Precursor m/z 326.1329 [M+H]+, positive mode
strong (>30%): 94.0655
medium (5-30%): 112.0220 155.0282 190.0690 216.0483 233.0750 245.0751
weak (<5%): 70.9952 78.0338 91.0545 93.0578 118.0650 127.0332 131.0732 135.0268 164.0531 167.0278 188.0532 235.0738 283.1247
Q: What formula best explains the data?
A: C18H19N3OS
Q: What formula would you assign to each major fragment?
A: 233.0750 C12H13N2OS+; 112.0220 C5H6NS+; 94.0655 C6H8N+
Q: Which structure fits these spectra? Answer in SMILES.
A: Cc1nc(Cc2ccccc2)sc1C(=O)NCc1ccn(C)c1
Q: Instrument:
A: Bruker timsTOF Pro 2
Q: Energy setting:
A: 40 eV
Q: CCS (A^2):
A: 186.1
